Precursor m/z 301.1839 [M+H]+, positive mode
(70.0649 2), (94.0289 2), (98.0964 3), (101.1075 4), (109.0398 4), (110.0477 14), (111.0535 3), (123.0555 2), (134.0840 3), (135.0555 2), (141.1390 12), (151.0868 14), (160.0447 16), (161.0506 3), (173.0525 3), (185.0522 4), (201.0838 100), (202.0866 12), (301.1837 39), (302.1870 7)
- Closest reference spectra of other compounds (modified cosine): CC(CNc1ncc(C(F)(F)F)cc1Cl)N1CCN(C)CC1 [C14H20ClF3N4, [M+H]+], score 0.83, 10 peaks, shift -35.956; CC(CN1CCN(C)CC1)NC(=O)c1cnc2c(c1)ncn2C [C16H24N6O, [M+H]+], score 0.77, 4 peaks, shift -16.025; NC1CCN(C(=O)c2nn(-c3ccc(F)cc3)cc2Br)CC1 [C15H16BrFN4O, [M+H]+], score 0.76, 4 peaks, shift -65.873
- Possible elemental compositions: C14H22F2N4O (+1.5 ppm), C14H25FN4S (-5.9 ppm), C8H25ClN8O2 (-7.6 ppm), C11H26F2N4OS (-9.7 ppm), C16H25FO4 (+9.8 ppm); 15 CHNOPSFCl formulas within 10 ppm
- Formula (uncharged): C14H22F2N4O
- Anyone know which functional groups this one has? tertiary amine; pyridine; piperazine
- What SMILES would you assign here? CC(CNc1ccc(OC(F)F)cn1)N1CCN(C)CC1
- What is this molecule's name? 5-(difluoromethoxy)-N-[2-(4-methylpiperazin-1-yl)propyl]pyridin-2-amine
- Which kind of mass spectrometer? Bruker timsTOF Pro 2
- CE: 20/40/60 eV combined
- CCS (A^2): 164.1
